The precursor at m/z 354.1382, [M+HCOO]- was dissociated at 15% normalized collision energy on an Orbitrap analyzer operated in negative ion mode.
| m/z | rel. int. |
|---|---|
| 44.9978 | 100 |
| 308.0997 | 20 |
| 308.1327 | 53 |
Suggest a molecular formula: C16H23NO3S. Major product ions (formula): 308.1327 C16H22NO3S-. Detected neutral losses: CH2O2 (formic acid from the adduct) to 308.1327. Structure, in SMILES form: S(=O)(=O)(c1ccc(C(=O)NC(C)(C)C)cc1)C1CCCC1.
